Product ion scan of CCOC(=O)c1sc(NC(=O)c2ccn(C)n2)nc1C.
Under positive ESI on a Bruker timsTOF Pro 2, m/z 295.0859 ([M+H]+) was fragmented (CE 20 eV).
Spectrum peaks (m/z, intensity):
{109.040 = 999, 141.012 = 49, 267.055 = 124, 277.075 = 74, 295.086 = 719}
